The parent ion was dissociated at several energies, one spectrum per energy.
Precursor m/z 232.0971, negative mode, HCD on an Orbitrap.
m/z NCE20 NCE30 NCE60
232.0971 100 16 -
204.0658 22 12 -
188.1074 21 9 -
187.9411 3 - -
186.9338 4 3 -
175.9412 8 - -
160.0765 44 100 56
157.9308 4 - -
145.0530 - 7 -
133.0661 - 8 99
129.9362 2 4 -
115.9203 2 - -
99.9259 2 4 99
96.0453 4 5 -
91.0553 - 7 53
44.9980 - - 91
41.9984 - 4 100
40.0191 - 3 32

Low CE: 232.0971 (C13H14NO3-) most intense. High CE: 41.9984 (CNO-) most intense.
adduct: [M-H]-
formula: C13H15NO3
smiles: Cc1cccc(C(=O)NC2(C(=O)O)CCC2)c1
